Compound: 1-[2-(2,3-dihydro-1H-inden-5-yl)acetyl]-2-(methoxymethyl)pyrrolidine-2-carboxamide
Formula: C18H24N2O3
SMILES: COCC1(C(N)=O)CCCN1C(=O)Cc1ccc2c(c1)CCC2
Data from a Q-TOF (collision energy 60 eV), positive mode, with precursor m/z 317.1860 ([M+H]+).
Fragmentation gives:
67.041 / 104; 82.065 / 999; 85.064 / 251; 91.054 / 358; 114.093 / 769; 115.056 / 117; 116.062 / 196; 131.087 / 584
CCS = 175.0
